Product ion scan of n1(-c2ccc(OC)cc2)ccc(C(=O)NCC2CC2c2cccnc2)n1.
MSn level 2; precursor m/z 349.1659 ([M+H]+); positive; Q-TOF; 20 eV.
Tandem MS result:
"349.167","1.00" "201.067","0.74" "132.082","0.43" "120.082","0.10" "130.066","0.08" "218.093","0.07" "117.058","0.03" "230.093","0.03"
